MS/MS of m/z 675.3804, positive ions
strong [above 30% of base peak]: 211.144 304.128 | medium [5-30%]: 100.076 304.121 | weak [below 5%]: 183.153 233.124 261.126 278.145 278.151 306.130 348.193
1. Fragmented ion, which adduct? [2M+Na]+
2. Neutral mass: 326.1954
3. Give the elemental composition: C15H26N4O4
4. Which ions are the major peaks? 278.151 C14H20N3O3+, 211.144 C11H19N2O2+, 100.076 C5H10NO+
5. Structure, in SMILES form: CCNC(=O)NC(=O)CN1CCCCC1C(=O)N1CCOCC1
6. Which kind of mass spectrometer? Bruker timsTOF Pro 2
7. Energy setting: 60 eV
8. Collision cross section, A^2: 259.5
